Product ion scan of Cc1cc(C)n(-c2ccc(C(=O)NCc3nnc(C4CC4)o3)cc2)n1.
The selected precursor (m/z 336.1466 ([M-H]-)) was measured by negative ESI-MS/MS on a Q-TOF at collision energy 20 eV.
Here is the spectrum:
- 30-100%: 109.041 / 252.102 / 336.147
- 5-30%: 309.136
- 0-5%: 84.046 / 214.099 / 282.125
Collision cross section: 196.0
